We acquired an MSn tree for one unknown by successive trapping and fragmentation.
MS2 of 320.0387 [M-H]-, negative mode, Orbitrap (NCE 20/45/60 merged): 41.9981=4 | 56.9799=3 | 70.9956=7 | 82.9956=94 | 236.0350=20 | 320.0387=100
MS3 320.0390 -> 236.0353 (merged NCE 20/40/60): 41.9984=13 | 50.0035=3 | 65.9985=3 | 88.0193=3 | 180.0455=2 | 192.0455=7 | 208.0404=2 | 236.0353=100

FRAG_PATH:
C18H10NO3S- -(C4H4S)-> C14H6NO3-
1. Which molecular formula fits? C18H11NO3S
2. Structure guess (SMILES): O=C(Nc1ccc2c(=O)c3ccccc3oc2c1)c1cccs1
